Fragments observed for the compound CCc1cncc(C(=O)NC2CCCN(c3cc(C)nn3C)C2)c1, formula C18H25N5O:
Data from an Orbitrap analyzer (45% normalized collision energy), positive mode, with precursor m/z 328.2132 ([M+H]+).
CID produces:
106.0652 <11%> 109.0761 <9%>
110.0713 <25%> 122.0714 <7%>
124.0758 <27%> 124.0870 <15%>
134.0601 <79%> 150.1028 <14%>
163.1107 <12%> 178.1342 <100%>
217.1341 <26%> 328.2138 <6%>
